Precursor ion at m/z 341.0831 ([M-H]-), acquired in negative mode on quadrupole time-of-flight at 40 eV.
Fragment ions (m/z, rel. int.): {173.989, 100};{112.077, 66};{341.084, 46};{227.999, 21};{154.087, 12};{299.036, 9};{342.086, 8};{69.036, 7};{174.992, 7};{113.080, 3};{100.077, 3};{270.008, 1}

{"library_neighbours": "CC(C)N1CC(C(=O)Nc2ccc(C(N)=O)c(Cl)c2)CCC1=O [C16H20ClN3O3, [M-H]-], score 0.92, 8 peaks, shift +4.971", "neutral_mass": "342.0902", "formula": "C16H20Cl2N2O2", "smiles": "Cc1c(Cl)cc(NC(=O)C2CCC(=O)N(C(C)C)C2)cc1Cl"}
